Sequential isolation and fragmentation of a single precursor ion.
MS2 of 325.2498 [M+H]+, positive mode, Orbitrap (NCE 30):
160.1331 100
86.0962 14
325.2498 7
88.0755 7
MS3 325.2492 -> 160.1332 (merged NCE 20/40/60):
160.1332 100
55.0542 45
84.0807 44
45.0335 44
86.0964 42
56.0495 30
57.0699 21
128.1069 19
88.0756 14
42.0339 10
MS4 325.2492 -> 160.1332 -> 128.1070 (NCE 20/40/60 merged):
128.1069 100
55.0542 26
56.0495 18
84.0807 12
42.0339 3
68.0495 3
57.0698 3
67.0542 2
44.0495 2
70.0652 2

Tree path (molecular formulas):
C18H33N2O3+ -(C10H15NO)-> C8H18NO2+ -(CH4O)-> C7H14NO+
Question: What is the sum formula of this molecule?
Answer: C18H32N2O3
Question: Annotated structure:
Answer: COCC1CN(C(=O)NCC2(C3CCC3)CCC2)CC(C)(C)O1
